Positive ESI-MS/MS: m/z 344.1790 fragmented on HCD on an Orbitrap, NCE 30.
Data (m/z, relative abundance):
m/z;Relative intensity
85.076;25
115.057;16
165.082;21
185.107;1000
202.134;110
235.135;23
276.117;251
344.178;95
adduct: [M+H]+
candidate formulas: C19H25N3OS (-0.3 ppm), C11H27ClFN7S (-1.2 ppm), C17H27FNO3P (+1.4 ppm), C13H28Cl2FN5 (+3.3 ppm); 19 CHNOPSFCl formulas within 5 ppm
formula: C19H25N3OS
smiles: Cn1cc(-c2ccc(CCNC(=O)CSC3CCCC3)cc2)cn1
name: 2-(cyclopentylsulfanyl)-N-{2-[4-(1-methyl-1H-pyrazol-4-yl)phenyl]ethyl}acetamide
